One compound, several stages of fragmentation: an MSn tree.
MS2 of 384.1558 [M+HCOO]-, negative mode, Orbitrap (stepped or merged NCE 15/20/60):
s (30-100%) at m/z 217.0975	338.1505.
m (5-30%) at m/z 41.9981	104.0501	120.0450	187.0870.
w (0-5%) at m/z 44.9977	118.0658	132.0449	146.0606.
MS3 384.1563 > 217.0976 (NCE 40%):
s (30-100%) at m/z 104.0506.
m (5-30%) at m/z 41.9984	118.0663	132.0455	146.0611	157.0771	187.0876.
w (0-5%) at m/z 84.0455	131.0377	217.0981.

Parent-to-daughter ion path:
C20H22N3O5- -(C8H9NO3)-> C12H13N2O2-
Empirical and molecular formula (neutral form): C19H21N3O3. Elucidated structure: O=C(NC(Cc1cccnc1)C(=O)NC1CCOC1)c1ccccc1.
